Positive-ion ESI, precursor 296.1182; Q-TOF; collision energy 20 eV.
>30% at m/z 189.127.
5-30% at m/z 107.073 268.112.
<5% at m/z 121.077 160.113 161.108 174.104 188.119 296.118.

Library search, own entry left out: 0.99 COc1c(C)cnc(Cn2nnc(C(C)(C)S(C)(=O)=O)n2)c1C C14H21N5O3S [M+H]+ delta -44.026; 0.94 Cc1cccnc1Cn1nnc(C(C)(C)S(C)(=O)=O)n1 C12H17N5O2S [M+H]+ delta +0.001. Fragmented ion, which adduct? [M+H]+. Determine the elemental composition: C12H17N5O2S. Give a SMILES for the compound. Cc1ccnc(Cn2nnc(C(C)(C)S(C)(=O)=O)n2)c1.
